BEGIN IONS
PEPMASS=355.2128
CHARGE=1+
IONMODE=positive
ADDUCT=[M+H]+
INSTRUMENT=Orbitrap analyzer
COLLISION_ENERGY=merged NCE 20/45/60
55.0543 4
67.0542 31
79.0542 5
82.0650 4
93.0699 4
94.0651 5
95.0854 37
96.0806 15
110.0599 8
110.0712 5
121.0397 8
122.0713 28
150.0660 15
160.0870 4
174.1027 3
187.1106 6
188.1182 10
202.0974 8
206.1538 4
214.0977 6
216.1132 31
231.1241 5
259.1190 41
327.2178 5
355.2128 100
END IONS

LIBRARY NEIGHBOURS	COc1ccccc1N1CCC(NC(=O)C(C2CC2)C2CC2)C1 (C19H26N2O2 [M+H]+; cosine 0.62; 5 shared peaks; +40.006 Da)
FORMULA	C20H26N4O2
PRECURSOR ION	C20H27N4O2+
FRAGMENTS	259.1190 C13H15N4O2+; 216.1132 C12H14N3O+; 95.0854 C7H11+
RDBE	10
GROUPS	amide; pyrrolidine; pyrimidine
SMILES	O=C(C1CCCC2CC21)N1CCC2(C1)CN(c1ncc3c(n1)COC3)C2
